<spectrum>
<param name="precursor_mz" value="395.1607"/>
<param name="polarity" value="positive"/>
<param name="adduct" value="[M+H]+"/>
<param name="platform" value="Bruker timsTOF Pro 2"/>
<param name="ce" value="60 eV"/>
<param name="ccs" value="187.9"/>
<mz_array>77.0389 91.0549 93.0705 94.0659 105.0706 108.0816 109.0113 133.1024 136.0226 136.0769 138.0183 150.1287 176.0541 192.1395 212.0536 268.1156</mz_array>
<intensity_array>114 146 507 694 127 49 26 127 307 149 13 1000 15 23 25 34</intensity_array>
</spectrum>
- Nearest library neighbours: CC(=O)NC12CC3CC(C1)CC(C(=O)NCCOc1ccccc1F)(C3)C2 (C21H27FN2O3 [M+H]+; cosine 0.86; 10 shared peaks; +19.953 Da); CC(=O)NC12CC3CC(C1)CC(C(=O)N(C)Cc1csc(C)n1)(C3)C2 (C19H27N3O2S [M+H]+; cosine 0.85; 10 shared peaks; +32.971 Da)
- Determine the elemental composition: C20H24F2N2O2S
- What's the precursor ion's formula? C20H25F2N2O2S+
- Fragmentation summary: 268.1156 C17H18NS+, 77.0389 C6H5+
- Ring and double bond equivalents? 9
- Can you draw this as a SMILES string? CC(=O)NC12CC3CC(C1)CC(C(=O)Nc1ccccc1SC(F)F)(C3)C2
